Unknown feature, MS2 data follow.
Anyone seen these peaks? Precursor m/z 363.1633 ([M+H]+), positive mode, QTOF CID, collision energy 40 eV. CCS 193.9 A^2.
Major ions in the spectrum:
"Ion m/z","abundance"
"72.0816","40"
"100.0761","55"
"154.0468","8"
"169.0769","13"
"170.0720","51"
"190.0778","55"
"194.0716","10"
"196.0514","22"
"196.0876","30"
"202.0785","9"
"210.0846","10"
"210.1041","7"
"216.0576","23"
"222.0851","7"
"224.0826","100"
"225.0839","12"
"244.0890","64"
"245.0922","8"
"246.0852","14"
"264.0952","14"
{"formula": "C18H20F2N4O2", "smiles": "O=C(Nc1cnn(-c2ccccc2)c1C(F)F)C1CN(C2CCOC2)C1"}
